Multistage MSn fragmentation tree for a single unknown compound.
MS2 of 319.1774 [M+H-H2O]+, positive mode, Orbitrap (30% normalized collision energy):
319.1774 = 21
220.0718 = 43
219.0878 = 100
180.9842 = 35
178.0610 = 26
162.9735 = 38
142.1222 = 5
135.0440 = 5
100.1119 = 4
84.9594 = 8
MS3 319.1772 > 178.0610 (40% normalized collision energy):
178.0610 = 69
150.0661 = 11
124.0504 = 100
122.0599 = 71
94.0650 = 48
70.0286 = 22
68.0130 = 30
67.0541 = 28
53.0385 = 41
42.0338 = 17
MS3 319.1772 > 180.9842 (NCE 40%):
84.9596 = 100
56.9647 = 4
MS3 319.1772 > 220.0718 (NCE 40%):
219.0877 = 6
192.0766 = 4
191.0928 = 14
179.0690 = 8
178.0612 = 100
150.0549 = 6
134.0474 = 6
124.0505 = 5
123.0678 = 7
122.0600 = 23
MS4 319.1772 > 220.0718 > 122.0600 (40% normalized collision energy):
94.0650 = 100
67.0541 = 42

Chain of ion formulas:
C16H23N4O3+ -(C8H15NO)-> C8H8N3O2+
C16H23N4O3+ -(C6H13N)-> C10H10N3O3+ -(C3H2N2O2)-> C7H8NO+
Give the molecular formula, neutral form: C16H24N4O4. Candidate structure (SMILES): CCC(C)C(CO)NC(=O)CCc1c(C)[nH]c2cc(=O)[nH]n2c1=O.
